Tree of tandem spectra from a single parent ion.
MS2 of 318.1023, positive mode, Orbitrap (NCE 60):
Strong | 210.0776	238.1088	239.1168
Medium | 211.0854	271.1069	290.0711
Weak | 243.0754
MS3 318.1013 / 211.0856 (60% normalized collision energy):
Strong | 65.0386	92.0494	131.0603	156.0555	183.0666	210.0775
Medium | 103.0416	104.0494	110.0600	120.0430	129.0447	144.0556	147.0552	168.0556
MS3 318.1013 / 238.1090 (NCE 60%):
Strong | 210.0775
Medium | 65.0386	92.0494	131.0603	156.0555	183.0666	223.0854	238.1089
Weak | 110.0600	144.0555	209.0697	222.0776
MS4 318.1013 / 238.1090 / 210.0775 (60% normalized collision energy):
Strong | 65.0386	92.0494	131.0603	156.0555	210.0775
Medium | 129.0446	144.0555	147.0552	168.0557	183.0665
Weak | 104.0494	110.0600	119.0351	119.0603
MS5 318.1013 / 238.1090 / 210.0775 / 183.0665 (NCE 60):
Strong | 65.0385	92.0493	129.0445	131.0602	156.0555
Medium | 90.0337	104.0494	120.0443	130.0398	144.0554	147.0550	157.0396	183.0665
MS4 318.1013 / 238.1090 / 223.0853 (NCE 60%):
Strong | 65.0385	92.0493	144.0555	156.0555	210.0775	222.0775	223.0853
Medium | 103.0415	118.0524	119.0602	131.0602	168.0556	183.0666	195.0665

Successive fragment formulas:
C14H16N5O2S+, minus CH4O2S gives C13H12N5+, minus C2H4 gives C11H8N5+, minus CHN gives C10H7N4+
C14H16N5O2S+, minus CH4O2S gives C13H12N5+, minus CH3 gives C12H9N5+
ADDUCT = [M+H]+
FORMULA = C14H15N5O2S
SMILES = c1cc(S(C)(=O)=O)ccc1Nc1ncnc2c1ncn2CC
